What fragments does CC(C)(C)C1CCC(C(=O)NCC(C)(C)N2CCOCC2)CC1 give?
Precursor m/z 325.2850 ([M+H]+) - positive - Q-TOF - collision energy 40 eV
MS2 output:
HIGH (above 30% of base peak) | 72.0811; 83.0860; 238.2172
MID (5-30%) | 81.0701; 88.0760; 97.1018; 139.1491
LOW (below 5%) | 69.0701
